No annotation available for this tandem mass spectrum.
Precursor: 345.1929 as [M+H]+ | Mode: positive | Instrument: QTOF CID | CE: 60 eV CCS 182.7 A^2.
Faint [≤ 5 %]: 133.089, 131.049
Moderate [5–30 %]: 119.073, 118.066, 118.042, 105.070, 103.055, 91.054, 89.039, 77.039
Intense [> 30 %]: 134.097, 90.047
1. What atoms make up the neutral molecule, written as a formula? C18H24N4O3
2. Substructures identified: amide, methoxy, aniline nitrogen, benzene ring, pyrimidine
3. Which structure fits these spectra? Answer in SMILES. CCN(Cc1ccc(C(=O)N(C)C)cc1)c1nc(OC)cc(OC)n1
